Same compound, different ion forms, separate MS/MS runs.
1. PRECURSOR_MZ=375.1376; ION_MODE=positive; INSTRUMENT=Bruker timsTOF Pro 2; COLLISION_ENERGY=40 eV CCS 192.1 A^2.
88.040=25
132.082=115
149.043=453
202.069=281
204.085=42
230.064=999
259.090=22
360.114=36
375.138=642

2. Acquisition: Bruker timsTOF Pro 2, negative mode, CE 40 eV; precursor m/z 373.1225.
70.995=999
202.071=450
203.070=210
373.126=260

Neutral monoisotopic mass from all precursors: 374.1303 from 375.1376 as [M+H]+, 374.1298 from 373.1225 as [M-H]-.
Write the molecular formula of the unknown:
C19H22N2O4S
Write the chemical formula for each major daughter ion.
from the [M+H]+ precursor, 360.114 C18H20N2O4S+, 230.064 C13H12NOS+, 204.085 C12H14NS+, 202.069 C12H12NS+
Q: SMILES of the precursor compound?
OC(=O)CC1CN(C(=O)c2sc(-c3ccc(CC)cc3)nc2C)CCO1
Chemical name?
2-{4-[2-(4-ethylphenyl)-4-methyl-1,3-thiazole-5-carbonyl]morpholin-2-yl}acetic acid
